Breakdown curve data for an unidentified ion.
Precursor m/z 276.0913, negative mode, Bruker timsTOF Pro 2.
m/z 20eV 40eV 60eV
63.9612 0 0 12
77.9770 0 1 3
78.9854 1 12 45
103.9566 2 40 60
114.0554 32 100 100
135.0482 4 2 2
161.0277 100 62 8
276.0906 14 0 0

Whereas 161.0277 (C6H9O3S-) is the most intense fragment under gentle conditions, 114.0554 (C5H8NO2-) prevails under harsh ones.
Which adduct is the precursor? [M-H]-. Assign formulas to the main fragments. 161.0277 C6H9O3S-; 114.0554 C5H8NO2-; 103.9566 C2O3S-; 78.9854 CH3O2S-; 63.9612 O2S-. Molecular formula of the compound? C11H19NO5S. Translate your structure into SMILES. CC(C)CS(=O)(=O)CC(=O)N1CCC(C(=O)O)C1.
